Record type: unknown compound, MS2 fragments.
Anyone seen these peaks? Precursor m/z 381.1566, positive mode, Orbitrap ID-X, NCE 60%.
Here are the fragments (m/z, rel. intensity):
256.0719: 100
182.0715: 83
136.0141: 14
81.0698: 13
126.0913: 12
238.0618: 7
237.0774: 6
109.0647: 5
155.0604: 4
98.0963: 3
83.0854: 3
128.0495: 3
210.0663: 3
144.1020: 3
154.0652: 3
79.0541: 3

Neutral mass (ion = [M+H]+): 381.1566 - 1.0073 = 380.1493 Da.
The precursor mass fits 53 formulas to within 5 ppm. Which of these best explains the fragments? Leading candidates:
C13H20N10O2S +0.5 ppm, 98%
C11H22FN8O4P +2.0 ppm, 94%
C20H20N4O4 +2.3 ppm, 100%
C10H21FN10O3S -2.5 ppm, 95%
C10H18F2N10O4 +3.3 ppm, 95%
On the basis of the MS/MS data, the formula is C20H20N4O4 (+2.3 ppm; 13 rings and double bonds).
MS2 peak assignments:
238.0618 C13H8N3O2+, loss of C7H13NO2
237.0774 C13H9N4O+, loss of C7H12O3
182.0715 C11H8N3+, loss of C9H13NO4
126.0913 C7H12NO+, loss of C13H9N3O3
109.0647 C7H9O+, loss of C13H12N4O3
98.0963 C6H12N+, loss of C14H9N3O4
81.0698 C6H9+, loss of C14H12N4O4
Fragment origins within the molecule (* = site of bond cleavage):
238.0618 *C(=O)c1c[nH]n2c(=O)cc(-c3ccccc3)nc12
109.0647 *C(=O)C1CCCCC1*
98.0963 *NC1CCCCC1*
81.0698 *C1CCCCC1*
Everything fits O=C(NC1CCCCC1C(=O)O)c1c[nH]n2c(=O)cc(-c3ccccc3)nc12, a C20H20N4O4 molecule.
Without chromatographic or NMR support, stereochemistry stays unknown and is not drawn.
